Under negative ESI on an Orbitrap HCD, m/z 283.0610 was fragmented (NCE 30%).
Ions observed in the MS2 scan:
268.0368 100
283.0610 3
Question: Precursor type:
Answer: [M-H]-
Question: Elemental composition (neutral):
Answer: C16H12O5
Question: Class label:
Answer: Phenylpropanoids and polyketides > Flavonoids > O-methylated flavonoids
Question: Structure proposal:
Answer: c1c(O)c(OC)c2oc(-c3ccccc3)cc(=O)c2c1O
Question: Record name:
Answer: Wogonin
Question: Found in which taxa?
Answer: Scutellaria baicalensis, Scutellaria indica, Scutellaria altissima, Scutellaria viscidula and 27 more
